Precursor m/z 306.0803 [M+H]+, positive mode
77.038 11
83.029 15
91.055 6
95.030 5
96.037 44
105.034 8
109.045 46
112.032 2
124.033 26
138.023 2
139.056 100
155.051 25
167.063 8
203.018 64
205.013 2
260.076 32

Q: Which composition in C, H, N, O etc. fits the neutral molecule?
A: C12H16FNO5S
Q: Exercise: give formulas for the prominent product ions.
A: 203.018 C8H8FO3S+, 139.056 C8H8FO+, 109.045 C7H6F+
Q: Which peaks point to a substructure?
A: 109.045 = fluorobenzyl; 77.038 = phenyl
Q: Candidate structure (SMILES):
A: COc1ccc(S(=O)(=O)N(C)C(C)C(=O)O)c(C)c1F
Q: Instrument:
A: Bruker timsTOF Pro 2
Q: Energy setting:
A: 20/40/60 eV combined
Q: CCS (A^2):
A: 160.0
